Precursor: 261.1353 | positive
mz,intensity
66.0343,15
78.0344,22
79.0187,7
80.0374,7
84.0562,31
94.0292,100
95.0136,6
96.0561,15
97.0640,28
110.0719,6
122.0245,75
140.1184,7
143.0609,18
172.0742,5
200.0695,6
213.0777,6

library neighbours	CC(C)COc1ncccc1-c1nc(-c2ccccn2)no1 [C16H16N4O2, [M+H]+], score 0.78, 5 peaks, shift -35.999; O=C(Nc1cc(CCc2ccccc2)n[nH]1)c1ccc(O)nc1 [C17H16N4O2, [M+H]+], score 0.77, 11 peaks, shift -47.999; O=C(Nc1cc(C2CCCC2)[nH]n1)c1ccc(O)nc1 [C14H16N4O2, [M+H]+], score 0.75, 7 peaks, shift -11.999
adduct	[M+H]+
neutral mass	260.1273
formula	C13H16N4O2
fragments	122.0245 C6H4NO2+, 94.0292 C5H4NO+, 84.0562 C3H6N3+
smiles	CCCCc1cc(NC(=O)c2ccc(O)nc2)[nH]n1
instrument	Bruker timsTOF Pro 2
collision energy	60 eV
